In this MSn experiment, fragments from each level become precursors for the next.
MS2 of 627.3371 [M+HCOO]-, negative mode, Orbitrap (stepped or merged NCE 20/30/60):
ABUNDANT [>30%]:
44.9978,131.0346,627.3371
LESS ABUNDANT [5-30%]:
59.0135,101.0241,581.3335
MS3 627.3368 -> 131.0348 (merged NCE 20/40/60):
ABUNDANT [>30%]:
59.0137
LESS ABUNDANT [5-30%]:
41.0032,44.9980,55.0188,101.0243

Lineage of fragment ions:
C32H51O12- -(C27H44O8)-> C5H7O4-
Formula	C31H50O10
Class	Prenol lipids / Terpene glycosides
Smiles	C=CC1(C)C=C2CCC3C(C)(C)C(OC4OC(CO)C(O)C4O)CCC3(C)C2CC1OC1OC(C)C(O)C(O)C1O
